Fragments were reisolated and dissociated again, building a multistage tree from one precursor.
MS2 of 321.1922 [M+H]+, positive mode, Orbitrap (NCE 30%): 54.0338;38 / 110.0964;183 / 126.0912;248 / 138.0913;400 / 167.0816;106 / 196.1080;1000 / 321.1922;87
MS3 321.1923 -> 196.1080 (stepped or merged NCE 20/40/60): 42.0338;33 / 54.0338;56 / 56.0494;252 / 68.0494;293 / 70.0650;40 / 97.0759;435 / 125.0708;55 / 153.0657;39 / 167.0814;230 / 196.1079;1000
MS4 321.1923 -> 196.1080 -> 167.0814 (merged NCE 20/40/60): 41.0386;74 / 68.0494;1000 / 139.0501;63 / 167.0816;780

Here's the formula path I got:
C16H25N4O3+ -(C7H11NO)-> C9H14N3O2+ -(CH3N)-> C8H11N2O2+
What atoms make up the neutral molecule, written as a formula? C16H24N4O3. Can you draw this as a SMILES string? CCN1C(=O)C2CN(Cc3nc(C(C)(C)C)co3)CCN2C1=O.
